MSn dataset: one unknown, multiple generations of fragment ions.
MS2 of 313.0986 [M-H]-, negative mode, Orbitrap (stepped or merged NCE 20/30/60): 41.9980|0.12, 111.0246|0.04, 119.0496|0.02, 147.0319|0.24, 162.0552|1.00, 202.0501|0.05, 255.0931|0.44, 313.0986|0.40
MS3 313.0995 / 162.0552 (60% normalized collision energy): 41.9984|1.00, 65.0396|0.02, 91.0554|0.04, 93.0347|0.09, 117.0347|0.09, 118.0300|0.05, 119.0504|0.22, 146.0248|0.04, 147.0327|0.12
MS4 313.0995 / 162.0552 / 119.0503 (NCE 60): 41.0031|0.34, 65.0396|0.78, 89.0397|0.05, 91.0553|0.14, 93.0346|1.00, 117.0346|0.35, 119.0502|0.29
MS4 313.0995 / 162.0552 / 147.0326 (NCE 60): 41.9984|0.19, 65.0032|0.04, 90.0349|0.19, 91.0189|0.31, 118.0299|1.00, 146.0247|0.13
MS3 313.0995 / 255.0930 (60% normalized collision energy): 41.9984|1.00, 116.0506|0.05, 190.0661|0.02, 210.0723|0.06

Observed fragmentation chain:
C17H14FN2O3-, minus C8H6FNO gives C9H8NO2-, minus CHNO gives C8H7O-
C17H14FN2O3-, minus C8H6FNO gives C9H8NO2-, minus CH3 gives C8H5NO2-
C17H14FN2O3-, minus C2H2O2 gives C15H12FN2O-
Formula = C17H15FN2O3
Smiles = O=C(COc1cccc2c1CCNC2=O)Nc1ccc(F)cc1
